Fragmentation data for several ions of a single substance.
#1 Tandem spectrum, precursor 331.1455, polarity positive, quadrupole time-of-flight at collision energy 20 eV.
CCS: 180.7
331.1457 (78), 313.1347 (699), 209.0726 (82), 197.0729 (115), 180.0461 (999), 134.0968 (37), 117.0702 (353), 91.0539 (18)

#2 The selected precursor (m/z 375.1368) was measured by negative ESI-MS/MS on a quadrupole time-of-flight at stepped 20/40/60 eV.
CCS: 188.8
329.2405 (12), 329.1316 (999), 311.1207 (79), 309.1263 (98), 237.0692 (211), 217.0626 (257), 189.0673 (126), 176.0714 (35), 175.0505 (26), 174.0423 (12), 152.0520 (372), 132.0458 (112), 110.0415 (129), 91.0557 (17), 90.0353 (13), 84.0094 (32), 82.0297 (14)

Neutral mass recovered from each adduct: 330.1382 from 331.1455 as [M+H]+; 330.1386 from 375.1368 as [M+HCOO]-.
Suggest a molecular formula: C18H19FN2O3
Major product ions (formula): from the [M+HCOO]- precursor, 329.1316 C18H18FN2O3-; 237.0692 C11H10FN2O3-; 189.0673 C10H9N2O2-; 152.0520 C8H7FNO-; 110.0415 C6H5FN-
Translate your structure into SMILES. c1(NC(C)=O)ccc(F)c(C(=O)NCC(O)Cc2ccccc2)c1
